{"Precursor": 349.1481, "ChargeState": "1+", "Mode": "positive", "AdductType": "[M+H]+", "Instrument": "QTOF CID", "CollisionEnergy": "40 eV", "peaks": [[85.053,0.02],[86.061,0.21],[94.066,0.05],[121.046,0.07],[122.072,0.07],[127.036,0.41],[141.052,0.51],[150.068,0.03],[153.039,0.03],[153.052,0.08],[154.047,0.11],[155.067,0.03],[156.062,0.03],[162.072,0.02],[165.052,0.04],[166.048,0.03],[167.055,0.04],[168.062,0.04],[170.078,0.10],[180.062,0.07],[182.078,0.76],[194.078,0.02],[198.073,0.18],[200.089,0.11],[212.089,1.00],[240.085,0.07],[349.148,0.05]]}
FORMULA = C17H18F2N4O2
FRAGMENTS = 212.089 C11H12F2NO+, 182.078 C10H10F2N+, 141.052 C8H7F2+
SMILES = O=C(Cn1cc(C2CC2)nn1)N1CCOC(c2ccc(F)cc2F)C1
NAME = 2-(4-cyclopropyl-1H-1,2,3-triazol-1-yl)-1-[2-(2,4-difluorophenyl)morpholin-4-yl]ethan-1-one
